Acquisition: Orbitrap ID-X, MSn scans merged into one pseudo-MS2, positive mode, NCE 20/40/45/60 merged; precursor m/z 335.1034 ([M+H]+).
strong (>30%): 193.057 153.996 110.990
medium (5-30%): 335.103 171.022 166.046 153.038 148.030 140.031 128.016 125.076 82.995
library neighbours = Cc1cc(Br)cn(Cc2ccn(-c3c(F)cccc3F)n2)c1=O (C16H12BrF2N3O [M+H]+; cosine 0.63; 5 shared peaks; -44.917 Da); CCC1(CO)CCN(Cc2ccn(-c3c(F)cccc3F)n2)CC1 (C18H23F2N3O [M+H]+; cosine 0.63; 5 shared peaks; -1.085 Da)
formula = C14H17F3N2O2S
smiles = NC(=O)c1ccc(C(=O)NCC2CCC(C(F)(F)F)CC2)s1
